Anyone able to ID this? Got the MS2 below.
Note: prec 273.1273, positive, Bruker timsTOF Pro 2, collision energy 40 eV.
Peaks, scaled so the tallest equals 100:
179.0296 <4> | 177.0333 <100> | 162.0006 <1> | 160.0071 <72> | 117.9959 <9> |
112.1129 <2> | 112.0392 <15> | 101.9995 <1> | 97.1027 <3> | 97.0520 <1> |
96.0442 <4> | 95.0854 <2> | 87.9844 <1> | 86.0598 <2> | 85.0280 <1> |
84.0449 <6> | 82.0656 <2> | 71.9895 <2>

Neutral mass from [M+H]+: 273.1273 - 1.0073 = 272.1200 Da.
10 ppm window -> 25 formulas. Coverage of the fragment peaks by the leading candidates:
C10H14F2N6O +1.1 ppm, 92%
C12H18ClFN4 -1.4 ppm, 83%
C12H20N2O3S +2.1 ppm, 97%
C10H22F2N2S2 +2.9 ppm, 77%
C7H21ClN6OS +5.2 ppm, 87%
Note: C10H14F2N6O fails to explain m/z 71.9895, but C12H20N2O3S accounts for it as C2H2NS+.
Fragment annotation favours C12H20N2O3S, with a +2.1 ppm error and RDBE of 4.
The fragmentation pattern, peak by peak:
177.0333 C5H9N2O3S+, loss of C7H12
160.0071 C5H6NO3S+, loss of C7H15N
117.9959 C3H4NO2S+, loss of C9H17NO
96.0442 C5H6NO+, loss of C7H15NO2S
84.0449 C4H6NO+, loss of C8H15NO2S
It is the C12H20N2O3S compound drawn as Cc1noc(C)c1S(=O)(=O)NC1CCC(C)CC1.
